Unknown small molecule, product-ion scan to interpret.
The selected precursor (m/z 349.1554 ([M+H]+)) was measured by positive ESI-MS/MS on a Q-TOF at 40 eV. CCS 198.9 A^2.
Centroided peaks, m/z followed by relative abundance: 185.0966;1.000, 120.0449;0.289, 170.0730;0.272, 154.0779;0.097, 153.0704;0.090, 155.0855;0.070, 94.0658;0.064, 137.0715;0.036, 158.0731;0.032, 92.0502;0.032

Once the [M+H]+ adduct is accounted for, M = 349.1554 - 1.0073 = 348.1481 Da.
Within 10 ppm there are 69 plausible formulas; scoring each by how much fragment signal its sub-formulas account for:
C14H20N8OS +0.1 ppm, 100%
C18H21FN2O4 -1.2 ppm, 100%
C21H20N2O3 +2.1 ppm, 100%
Equal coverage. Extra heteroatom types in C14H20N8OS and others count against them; C21H20N2O3 stands (+2.1 ppm, RDBE 13).
Taking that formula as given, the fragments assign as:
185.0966 C13H13O+, loss of C8H8N2O2
170.0730 C12H10O+, loss of C9H11N2O2
154.0779 C12H10+, loss of C9H11N2O3
153.0704 C12H9+, loss of C9H12N2O3
120.0449 C7H6NO+, loss of C14H15NO2
These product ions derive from COc1ccc2cc(C(C)C(=O)Nc3ccc(C(N)=O)cc3)ccc2c1, molecular formula C21H20N2O3.
